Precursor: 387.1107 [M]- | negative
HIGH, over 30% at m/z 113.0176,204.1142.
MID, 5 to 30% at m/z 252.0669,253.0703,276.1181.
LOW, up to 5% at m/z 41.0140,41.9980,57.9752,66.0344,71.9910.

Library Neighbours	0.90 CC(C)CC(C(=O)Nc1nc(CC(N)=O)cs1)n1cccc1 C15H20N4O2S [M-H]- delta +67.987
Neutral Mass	387.1107
Formula	C23H17NO5
Diagnostic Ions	41.9980 = cyanate
Smiles	Cc1ccc(Oc2ccc3c(c2)C(=O)N(c2cc(C(=O)O)ccc2C)C3=O)cc1
Instrument	Orbitrap ID-X
Collision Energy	NCE 60%
